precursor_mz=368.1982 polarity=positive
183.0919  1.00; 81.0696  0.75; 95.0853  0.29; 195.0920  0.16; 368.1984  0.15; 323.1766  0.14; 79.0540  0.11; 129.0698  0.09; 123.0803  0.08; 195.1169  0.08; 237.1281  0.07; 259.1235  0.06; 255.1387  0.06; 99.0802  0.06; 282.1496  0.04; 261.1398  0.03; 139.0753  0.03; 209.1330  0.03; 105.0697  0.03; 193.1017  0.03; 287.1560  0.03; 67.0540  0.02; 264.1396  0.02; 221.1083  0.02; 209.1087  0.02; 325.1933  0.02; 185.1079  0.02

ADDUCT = [M+H]+
FORMULA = C21H25N3O3
CLASS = Organoheterocyclic compounds > Diazines > Pyrazines
SMILES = c1(C)nc(C)c(-c2ccc(C3CCC(CC(=O)O)CC3)cc2)nc1C(N)=O
INSTRUMENT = Orbitrap ID-X
COLLISION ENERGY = NCE 45%
